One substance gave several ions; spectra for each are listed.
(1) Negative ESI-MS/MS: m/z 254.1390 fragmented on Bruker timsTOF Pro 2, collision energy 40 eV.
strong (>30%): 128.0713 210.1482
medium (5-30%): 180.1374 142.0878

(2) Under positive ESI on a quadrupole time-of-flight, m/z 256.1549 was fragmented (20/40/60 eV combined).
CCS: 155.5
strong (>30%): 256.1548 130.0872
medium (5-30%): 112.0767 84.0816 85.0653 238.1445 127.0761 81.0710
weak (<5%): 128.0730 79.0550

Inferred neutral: 255.1463 from 254.1390 as [M-H]-; 255.1476 from 256.1549 as [M+H]+
Q: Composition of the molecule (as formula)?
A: C13H21NO4
Q: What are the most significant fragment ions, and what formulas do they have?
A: from the [M-H]- precursor, 210.1482 C12H20NO2-; 180.1374 C11H18NO-; 142.0878 C7H12NO2-; 128.0713 C6H10NO2-
Q: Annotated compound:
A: 1-[2-(oxan-2-yl)acetyl]piperidine-3-carboxylic acid
Q: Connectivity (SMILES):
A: O=C(O)C1CCCN(C(=O)CC2CCCCO2)C1
